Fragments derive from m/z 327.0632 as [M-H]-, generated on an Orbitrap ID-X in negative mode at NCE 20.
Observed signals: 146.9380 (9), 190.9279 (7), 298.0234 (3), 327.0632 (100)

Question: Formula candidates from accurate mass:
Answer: C17H16N2OS2 (+0.2 ppm), C12H9ClN10 (+1.4 ppm), C11H19Cl2FN4S (+4.0 ppm), C13H16ClF3O4 (+4.7 ppm); 45 CHNOPSFCl formulas within 5 ppm
Question: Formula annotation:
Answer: C17H16N2OS2
Question: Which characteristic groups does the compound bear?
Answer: amide; thioether; benzene ring; thiazole
Question: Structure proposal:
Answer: S(CC)c1cccc(C(=O)Nc2ccc3nc(C)sc3c2)c1
